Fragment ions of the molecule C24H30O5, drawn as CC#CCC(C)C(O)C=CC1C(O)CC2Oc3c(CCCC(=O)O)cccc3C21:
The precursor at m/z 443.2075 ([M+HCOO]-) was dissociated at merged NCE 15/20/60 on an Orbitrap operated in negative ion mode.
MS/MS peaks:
397.2004  100
269.1170  17
225.1272  15
361.1793  11
146.0728  7
287.1276  4
218.0936  4
44.9977  3
174.0676  3
196.0882  3
379.1895  2
187.0753  2
59.0132  2
